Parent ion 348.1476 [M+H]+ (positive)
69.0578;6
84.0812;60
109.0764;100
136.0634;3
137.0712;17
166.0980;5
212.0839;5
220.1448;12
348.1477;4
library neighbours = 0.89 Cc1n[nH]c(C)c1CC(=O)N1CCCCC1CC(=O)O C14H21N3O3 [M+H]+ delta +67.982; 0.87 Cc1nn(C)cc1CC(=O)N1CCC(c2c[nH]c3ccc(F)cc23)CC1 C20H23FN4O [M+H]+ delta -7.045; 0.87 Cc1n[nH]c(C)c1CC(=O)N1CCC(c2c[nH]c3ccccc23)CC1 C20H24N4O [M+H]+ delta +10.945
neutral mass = 347.1401
formula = C18H22ClN3O2
rdbe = 9
smiles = [nH]1nc(C)c(CC(=O)N2CCCC(Oc3ccccc3Cl)C2)c1C
instrument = Bruker timsTOF Pro 2
collision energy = 40 eV
ccs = 182.9
